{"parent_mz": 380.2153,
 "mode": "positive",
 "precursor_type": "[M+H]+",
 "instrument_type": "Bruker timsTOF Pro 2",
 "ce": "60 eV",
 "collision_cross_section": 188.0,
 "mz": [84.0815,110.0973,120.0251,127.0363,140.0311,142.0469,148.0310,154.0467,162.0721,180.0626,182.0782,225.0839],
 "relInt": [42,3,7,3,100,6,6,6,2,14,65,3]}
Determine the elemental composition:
C20H27F2N3O2
Major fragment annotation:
182.0782 C10H10F2N+; 180.0626 C10H8F2N+; 154.0467 C8H6F2N+; 142.0469 C7H6F2N+; 140.0311 C7H4F2N+; 127.0363 C7H5F2+; 84.0815 C5H10N+
Propose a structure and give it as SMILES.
O=C(NC1CCN(c2c(F)cccc2F)C1)N1CCCC(OC2CCC2)C1
